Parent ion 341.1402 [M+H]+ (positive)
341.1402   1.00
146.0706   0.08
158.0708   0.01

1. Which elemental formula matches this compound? C18H17FN4O2
2. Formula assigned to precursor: C18H18FN4O2+
3. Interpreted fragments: 146.0706 C8H8N3+
4. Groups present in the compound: amide, benzene ring, pyridine, pyrazole, aryl fluoride
5. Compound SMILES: O=C(COc1ccc(F)cc1)NCCn1cc(-c2ccncc2)cn1
6. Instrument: Orbitrap ID-X
7. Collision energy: NCE 20%
